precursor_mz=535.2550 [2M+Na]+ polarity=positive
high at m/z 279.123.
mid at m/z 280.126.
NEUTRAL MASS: 256.1324
FORMULA: C14H16N4O
INSTRUMENT: Bruker timsTOF Pro 2
COLLISION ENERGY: stepped 20/40/60 eV
CCS: 236.6
